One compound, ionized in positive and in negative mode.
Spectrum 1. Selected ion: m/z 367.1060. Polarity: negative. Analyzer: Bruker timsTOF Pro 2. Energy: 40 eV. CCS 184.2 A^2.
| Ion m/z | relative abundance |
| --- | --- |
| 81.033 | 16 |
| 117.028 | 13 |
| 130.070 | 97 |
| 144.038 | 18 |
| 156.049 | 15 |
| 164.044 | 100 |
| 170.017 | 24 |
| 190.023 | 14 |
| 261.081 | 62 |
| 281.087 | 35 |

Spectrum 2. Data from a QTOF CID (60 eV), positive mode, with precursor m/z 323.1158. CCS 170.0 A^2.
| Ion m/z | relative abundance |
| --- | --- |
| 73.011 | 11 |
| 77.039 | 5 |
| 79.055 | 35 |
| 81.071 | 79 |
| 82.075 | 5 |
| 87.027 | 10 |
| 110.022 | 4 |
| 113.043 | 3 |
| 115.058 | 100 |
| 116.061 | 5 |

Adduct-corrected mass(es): 322.1078 from 367.1060 as [M+HCOO]-, 322.1085 from 323.1158 as [M+H]+.
MolecularFormula: C12H17F3N4OS. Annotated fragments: from the [M+H]+ precursor, 115.058 C6H11S+, 87.027 C4H7S+, 81.071 C6H9+, 73.011 C3H5S+. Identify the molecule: 3-[(2-methylthiolan-2-yl)methyl]-1-[1-(2,2,2-trifluoroethyl)-1H-pyrazol-4-yl]urea. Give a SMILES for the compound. CC1(CNC(=O)Nc2cnn(CC(F)(F)F)c2)CCCS1.
